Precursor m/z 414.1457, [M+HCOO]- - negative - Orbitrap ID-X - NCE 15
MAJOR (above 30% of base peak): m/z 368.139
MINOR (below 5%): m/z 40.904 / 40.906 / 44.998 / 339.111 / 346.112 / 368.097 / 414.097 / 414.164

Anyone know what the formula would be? C23H19N3O2. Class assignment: Indoles. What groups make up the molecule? imide, benzene ring, indole. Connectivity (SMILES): c12cccc3c(C4C(=O)NC(=O)C4c4c[nH]c5ccccc45)cn(c13)CCC2. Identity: Tivantinib.
